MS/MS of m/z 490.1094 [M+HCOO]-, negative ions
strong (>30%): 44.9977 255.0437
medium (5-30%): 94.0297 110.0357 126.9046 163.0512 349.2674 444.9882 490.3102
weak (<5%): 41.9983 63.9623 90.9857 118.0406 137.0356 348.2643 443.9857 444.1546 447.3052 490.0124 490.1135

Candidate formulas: C21H20FN3O5S (+1.0 ppm), C18H25Cl2N5O2S (+1.3 ppm), C24H17ClFN5O (+1.4 ppm), C14H23ClF6N3O2P (-1.9 ppm), C15H22ClF6NO5 (+4.8 ppm); 135 CHNOPSFCl formulas within 5 ppm
Empirical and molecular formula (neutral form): C21H20FN3O5S
Do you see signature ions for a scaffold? 41.9983 = cyanate
Chemotaxonomic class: Pyridines and derivatives / Pyridinecarboxylic acids and derivatives
Can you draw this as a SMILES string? Cc1onc(-c2ccc(F)cc2)c1COc1ccc(C(=O)N2CCS(=O)(=O)CC2)cn1
What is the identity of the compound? Basmisanil
MS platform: Orbitrap ID-X, MSn scans merged into one pseudo-MS2
Collision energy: stepped or merged NCE 15/20/40/60
